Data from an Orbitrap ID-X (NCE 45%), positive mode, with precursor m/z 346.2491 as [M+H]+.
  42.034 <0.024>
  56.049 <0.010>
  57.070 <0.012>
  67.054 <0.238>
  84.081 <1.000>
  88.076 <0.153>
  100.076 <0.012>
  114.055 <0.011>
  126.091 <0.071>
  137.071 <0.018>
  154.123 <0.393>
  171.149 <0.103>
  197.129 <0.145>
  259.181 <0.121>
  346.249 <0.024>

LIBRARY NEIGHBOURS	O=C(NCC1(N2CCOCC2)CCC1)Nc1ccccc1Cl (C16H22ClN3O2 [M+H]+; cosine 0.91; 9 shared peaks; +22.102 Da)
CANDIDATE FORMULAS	C20H31N3O2 (+0.6 ppm), C13H31N9S (-1.4 ppm), C15H32ClN7 (+3.0 ppm), C18H36NO3P (-4.2 ppm), C15H31F4N3O (+4.3 ppm); 8 CHNOPSFCl formulas within 5 ppm
FORMULA	C20H31N3O2
FRAGMENTS	259.181 C16H23N2O+; 197.129 C10H17N2O2+; 171.149 C9H19N2O+; 154.123 C9H16NO+; 126.091 C7H12NO+; 88.076 C4H10NO+; 84.081 C5H10N+; 67.054 C5H7+
NEUTRAL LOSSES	C4H9NO (morpholine) to 259.181
SMILES	N(CC1(N2CCOCC2)CCC1)C(=O)Nc1ccc(C(C)(C)C)cc1
